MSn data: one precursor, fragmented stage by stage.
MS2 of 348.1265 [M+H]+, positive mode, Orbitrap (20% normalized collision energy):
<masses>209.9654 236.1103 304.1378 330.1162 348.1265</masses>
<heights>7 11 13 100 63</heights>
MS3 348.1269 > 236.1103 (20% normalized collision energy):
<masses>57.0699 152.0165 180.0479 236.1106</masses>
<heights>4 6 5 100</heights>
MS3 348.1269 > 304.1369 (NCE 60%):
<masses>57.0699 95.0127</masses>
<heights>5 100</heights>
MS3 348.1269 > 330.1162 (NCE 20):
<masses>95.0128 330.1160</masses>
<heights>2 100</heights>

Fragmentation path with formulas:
C18H22NO4S+ -(C5H4O3)-> C13H18NOS+
C18H22NO4S+ -(CO2)-> C17H22NO2S+
C18H22NO4S+ -(H2O)-> C18H20NO3S+
Q: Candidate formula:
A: C18H21NO4S
Q: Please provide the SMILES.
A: CC(C)(C)C1CCc2c(sc(NC(=O)c3ccco3)c2C(=O)O)C1
Q: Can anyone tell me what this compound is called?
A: CaCCinh-A01
